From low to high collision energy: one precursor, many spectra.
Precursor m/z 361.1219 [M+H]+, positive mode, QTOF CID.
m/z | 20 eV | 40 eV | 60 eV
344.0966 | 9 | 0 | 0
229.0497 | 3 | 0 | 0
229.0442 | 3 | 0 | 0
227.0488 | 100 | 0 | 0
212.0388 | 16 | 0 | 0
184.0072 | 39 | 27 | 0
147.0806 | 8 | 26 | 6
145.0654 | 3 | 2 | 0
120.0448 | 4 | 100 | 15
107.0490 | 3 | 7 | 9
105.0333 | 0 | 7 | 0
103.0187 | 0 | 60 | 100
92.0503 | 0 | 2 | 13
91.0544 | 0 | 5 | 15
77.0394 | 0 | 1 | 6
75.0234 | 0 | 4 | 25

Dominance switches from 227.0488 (C9H11N2O3S+) to 103.0187 (C7H3O+) across the collision energy range.
Q: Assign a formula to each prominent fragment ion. 227.0488 C9H11N2O3S+, 212.0388 C9H10NO3S+, 184.0072 C7H6NO3S+, 147.0806 C10H11O+, 120.0448 C7H6NO+, 103.0187 C7H3O+, 92.0503 C6H6N+, 91.0544 C7H7+
Suggest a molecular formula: C18H20N2O4S
Deduced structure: C=CCOc1ccc(CN(C)S(=O)(=O)c2ccc(C(N)=O)cc2)cc1
Title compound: 4-[methyl({[4-(prop-2-en-1-yloxy)phenyl]methyl})sulfamoyl]benzamide
